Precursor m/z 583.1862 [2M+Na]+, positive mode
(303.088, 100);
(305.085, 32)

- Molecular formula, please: C14H17ClN2O2
- Instrument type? Bruker timsTOF Pro 2
- Energy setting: 20 eV
- CCS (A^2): 234.2
